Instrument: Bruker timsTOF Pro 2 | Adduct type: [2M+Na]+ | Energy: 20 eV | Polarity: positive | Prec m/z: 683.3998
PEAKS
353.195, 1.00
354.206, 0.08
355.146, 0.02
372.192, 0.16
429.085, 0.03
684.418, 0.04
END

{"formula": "C18H26N4O2"}
